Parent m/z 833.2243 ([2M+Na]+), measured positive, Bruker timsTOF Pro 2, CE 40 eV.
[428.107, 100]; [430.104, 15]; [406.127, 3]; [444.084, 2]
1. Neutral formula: C19H23N3O3S2
2. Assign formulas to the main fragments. 428.107 C19H23N3NaO3S2+
3. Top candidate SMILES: CC1Cc2cc(S(N)(=O)=O)ccc2N1CC(=O)N1CCCC1c1cccs1
